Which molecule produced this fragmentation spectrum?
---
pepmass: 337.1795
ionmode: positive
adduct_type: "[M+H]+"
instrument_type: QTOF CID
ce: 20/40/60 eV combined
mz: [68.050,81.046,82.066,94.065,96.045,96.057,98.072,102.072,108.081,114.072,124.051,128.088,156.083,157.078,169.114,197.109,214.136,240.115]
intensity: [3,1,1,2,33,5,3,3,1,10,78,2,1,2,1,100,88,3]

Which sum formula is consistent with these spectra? C15H21FN6O2. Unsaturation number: 8. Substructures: tertiary amine, urea, pyrrolidine, pyrazole. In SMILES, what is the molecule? Cc1cc(CN2CC(F)CC2CNC(=O)Nc2ccnn2C)on1.
